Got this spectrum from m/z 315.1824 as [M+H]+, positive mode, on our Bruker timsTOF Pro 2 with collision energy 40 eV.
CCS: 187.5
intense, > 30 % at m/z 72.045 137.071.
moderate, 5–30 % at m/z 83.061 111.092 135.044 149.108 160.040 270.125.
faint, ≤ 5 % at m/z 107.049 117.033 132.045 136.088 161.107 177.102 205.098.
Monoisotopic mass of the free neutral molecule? 314.1743
What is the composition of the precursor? C17H23N4O2+
MS2 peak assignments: 137.071 C7H9N2O+, 111.092 C6H11N2+, 72.045 C3H6NO+
Which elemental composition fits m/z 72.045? C3H6NO+
Precursor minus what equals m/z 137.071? C10H14N2O
What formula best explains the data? C17H22N4O2
Count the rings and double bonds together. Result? 9
Identify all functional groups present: amide, benzene ring, pyrazole
Which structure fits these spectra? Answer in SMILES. CCc1cc(C(=O)Nc2ccc(C(=O)N(C)C)c(C)c2)n(C)n1
What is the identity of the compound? N-[4-(dimethylcarbamoyl)-3-methylphenyl]-3-ethyl-1-methyl-1H-pyrazole-5-carboxamide
